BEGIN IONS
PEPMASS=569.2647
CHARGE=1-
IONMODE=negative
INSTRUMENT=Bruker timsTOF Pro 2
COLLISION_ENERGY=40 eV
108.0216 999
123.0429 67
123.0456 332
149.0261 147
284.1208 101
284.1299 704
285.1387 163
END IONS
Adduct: [2M-H]-
Formula: C17H19NO3
Groups: amide; phenol; benzene ring
Smiles: O=C(COc1ccc(O)cc1)NCCCc1ccccc1
